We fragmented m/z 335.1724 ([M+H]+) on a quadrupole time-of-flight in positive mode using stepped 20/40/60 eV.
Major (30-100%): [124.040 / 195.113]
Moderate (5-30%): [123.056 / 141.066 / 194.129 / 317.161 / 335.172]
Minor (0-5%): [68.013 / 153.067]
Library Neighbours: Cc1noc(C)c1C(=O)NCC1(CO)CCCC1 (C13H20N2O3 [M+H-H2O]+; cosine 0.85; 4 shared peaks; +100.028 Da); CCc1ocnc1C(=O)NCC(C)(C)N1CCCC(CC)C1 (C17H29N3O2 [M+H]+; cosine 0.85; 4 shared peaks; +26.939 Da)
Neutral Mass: 334.1641
Candidate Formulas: C9H19F5N8 (-0.5 ppm), C16H22N4O4 (+3.0 ppm), C18H29Cl2F (+6.3 ppm); 34 CHNOPSFCl formulas within 10 ppm
Formula: C16H22N4O4
Fragments: 195.113 C10H15N2O2+, 124.040 C6H6NO2+, 123.056 C6H7N2O+
Groups: amide
Smiles: CCC(CNC(=O)c1ncoc1CC)NC(=O)c1ncoc1CC
Name: 5-ethyl-N-{1-[(5-ethyl-1,3-oxazol-4-yl)formamido]butan-2-yl}-1,3-oxazole-4-carboxamide
